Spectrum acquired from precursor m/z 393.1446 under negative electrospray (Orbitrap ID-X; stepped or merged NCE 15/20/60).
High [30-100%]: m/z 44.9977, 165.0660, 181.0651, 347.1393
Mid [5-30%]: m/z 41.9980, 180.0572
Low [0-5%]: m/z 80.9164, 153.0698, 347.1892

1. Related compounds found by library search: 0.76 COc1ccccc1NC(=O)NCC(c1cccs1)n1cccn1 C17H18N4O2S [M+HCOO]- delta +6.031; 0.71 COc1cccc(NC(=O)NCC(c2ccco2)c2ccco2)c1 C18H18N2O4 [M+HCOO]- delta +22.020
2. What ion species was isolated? [M+HCOO]-
3. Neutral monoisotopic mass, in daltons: 348.1474
4. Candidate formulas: C21H20N2O3 (-2.9 ppm), C13H22ClFN6O2 (-3.7 ppm), C19H19F3N2O (+4.2 ppm); 33 CHNOPSFCl formulas within 5 ppm
5. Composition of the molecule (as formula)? C21H20N2O3
6. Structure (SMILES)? Cn1cccc1C(O)CNC(=O)C1c2ccccc2Oc2ccccc21
